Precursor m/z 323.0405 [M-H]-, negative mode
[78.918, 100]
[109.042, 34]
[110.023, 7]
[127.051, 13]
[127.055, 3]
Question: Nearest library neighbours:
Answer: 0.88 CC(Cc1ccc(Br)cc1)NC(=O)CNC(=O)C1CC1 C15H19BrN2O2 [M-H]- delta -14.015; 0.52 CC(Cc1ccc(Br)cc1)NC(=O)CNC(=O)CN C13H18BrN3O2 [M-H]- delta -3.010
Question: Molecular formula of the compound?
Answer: C14H17BrN2O2
Question: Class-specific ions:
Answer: 78.918 = bromide
Question: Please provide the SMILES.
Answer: CC(CNC(=O)C1CC1C(N)=O)c1ccc(Br)cc1
Question: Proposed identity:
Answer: rac-(1R,2S)-N1-[2-(4-bromophenyl)propyl]cyclopropane-1,2-dicarboxamide
Question: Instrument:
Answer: Bruker timsTOF Pro 2
Question: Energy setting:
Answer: 40 eV
Question: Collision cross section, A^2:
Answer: 172.8
